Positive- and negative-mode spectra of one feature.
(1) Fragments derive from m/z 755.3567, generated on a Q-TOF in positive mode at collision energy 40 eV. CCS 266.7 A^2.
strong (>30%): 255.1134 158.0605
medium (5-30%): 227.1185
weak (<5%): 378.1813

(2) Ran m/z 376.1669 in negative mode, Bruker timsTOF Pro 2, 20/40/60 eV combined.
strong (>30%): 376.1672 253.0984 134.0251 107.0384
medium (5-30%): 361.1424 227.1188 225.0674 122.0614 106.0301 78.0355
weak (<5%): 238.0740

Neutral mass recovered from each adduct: 377.1747 from 755.3567 as [2M+H]+; 377.1742 from 376.1669 as [M-H]-.
Formula	C22H23N3O3
Fragments	from the [2M+H]+ precursor, 255.1134 C15H15N2O2+, 227.1185 C14H15N2O+, 158.0605 C10H8NO+
Smiles	COc1ccc(NC(=O)C2CCCN2C(=O)c2cn(C)c3ccccc23)cc1
